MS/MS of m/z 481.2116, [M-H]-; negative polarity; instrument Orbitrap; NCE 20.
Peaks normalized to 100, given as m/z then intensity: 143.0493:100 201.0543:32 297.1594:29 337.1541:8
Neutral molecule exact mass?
482.2206
Which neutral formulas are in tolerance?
C23H35FN4O2S2 (+0.7 ppm), C30H30N2O4 (-3.5 ppm), C15H34ClF3N8O2S (+4.7 ppm); 117 CHNOPSFCl formulas within 5 ppm
Formula:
C30H30N2O4
Substructure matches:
amide; benzene ring
Give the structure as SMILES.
O=C(COc1ccc2ccccc2c1)NC1CCCCC1NC(=O)COc1ccc2ccccc2c1
